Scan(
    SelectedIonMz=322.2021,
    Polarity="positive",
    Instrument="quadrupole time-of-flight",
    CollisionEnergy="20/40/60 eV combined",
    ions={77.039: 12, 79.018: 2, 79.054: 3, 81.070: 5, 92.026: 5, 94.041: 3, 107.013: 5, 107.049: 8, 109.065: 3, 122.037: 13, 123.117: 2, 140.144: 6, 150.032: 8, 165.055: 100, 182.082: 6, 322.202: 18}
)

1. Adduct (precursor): [M+H]+
2. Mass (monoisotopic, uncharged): 321.1940
3. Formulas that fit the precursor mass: C11H24F5N5 (-1.1 ppm), C18H27NO4 (+2.5 ppm), C18H28ClN3 (-7.3 ppm), C15H31NO4S (-8.0 ppm), C13H25F2N5O2 (-8.7 ppm); 15 CHNOPSFCl formulas within 10 ppm
4. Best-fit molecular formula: C18H27NO4
5. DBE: 6
6. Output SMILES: COc1ccc(OC)c(C(=O)NC(CCO)C2CCCCC2)c1
